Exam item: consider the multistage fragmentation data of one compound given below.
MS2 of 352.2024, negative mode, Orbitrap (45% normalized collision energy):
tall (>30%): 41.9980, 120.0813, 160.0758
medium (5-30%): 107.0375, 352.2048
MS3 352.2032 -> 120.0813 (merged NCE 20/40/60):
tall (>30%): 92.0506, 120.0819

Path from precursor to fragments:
C21H26N3O2- -(C13H16N2O2)-> C8H10N-
Q: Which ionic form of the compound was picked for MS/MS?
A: [M-H]-
Q: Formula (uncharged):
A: C21H27N3O2
Q: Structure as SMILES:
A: COc1ccccc1N1CCC(CNC(=O)c2cc3c([nH]2)CCCC3)C1
